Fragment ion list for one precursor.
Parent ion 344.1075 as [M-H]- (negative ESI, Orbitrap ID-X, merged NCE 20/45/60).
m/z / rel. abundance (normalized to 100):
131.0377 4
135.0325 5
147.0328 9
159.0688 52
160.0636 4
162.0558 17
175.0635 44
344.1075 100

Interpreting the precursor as [M-H]- gives M = 344.1075 + 1.0073, i.e. 345.1148 Da.
36 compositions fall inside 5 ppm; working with C17H19N3O3S (+0.2 ppm; RDBE 10).
Annotated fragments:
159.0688 C10H9NO-, loss of C7H9N2O2S
131.0377 C8H5NO-, loss of C9H13N2O2S
Explained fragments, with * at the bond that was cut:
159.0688 *c1ccc2c(c1)CCCC(=O)N2
The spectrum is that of N-methyl-2-oxo-N-[(pyridin-3-yl)methyl]-2,3,4,5-tetrahydro-1H-1-benzazepine-7-sulfonamide, C17H19N3O3S, SMILES CN(Cc1cccnc1)S(=O)(=O)c1ccc2c(c1)CCCC(=O)N2.
